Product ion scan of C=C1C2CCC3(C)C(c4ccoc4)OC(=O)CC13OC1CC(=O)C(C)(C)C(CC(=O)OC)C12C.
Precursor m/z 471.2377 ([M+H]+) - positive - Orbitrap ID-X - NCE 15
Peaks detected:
strong (>30%): 411.2180 [C25H31O5+] 439.2125 [C26H31O6+] 471.2389 [C27H35O7+]
medium (5-30%): 425.2335 [C26H33O5+] 427.2484 [C26H35O5+] 453.2281 [C27H33O6+]
